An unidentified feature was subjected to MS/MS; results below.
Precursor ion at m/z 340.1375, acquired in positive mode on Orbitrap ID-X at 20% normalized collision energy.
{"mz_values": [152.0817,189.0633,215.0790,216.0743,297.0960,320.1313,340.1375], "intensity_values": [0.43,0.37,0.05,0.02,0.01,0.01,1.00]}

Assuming [M+H]+, subtracting the adduct gives 340.1375 - 1.0073 = 339.1302 Da for the neutral.
Of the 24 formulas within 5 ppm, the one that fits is C15H16F3N5O (-1.4 ppm, RDBE 9).
Fragment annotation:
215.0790 C10H10F3N2+, loss of C5H7N3O
189.0633 C8H8F3N2+, loss of C7H9N3O
152.0817 C7H10N3O+, loss of C8H7F3N2
Annotated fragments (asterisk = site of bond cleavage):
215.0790 *CCN(CC*)c1ccc(C(F)(F)F)cn1
Pretty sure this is 1-methyl-3-{4-[5-(trifluoromethyl)pyridin-2-yl]piperazin-1-yl}-1,2-dihydropyrazin-2-one, C15H16F3N5O, SMILES Cn1ccnc(N2CCN(c3ccc(C(F)(F)F)cn3)CC2)c1=O.
